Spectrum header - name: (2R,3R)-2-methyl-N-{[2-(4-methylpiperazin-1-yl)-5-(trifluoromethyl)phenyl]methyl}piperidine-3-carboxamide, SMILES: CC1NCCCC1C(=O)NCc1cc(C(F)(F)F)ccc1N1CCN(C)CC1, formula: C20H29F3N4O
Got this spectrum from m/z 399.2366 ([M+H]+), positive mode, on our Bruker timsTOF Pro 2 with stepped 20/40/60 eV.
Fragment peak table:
**LOW ABUNDANCE (0-5%)** 186.054 [C9H7F3N+]
**LESS ABUNDANT (5-30%)** 98.097 [C6H12N+],126.092 [C7H12NO+],214.085 [C11H11F3N+],242.103 [C12H13F3N2+],257.127 [C13H16F3N2+],359.226 [C20H28FN4O+]
**ABUNDANT (30-100%)** 399.238 [C20H30F3N4O+]
CCS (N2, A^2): 191.6
